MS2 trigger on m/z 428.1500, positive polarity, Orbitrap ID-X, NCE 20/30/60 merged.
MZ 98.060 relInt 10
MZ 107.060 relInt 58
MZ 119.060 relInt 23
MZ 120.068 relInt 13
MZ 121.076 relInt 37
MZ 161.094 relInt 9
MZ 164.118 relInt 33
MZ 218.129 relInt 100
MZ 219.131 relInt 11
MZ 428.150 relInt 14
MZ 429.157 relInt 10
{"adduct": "[M]+", "neutral_mass": "428.1518", "formula": "C21H24N4O4S", "rdbe": "12", "name": "1-METHYL-5-{3-OXO-3-[4-(PYRIDIN-2-YL)PIPERAZIN-1-YL]PROPANESULFONYL}-2,3-DIHYDRO-1H-INDOL-2-ONE", "smiles": "CN1C(=O)Cc2cc(S(=O)(=O)CCC(=O)N3CCN(c4ccccn4)CC3)ccc21"}
